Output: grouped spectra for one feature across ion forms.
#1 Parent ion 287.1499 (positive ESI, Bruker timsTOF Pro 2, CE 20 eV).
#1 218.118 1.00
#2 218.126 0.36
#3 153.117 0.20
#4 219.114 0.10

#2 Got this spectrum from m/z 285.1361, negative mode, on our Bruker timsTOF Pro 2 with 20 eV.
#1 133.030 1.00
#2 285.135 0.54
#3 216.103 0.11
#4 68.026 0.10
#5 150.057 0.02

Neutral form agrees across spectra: 286.1426 from 287.1499 as [M+H]+; 286.1434 from 285.1361 as [M-H]-.
Formula: C15H18N4O2
Fragments: from the [M-H]- precursor, 216.103 C13H14NO2-, 133.030 C8H5O2-, 68.026 C2H2N3-
Smiles: O=C(Cc1ccccc1O)N1CCCC1Cn1ccnn1
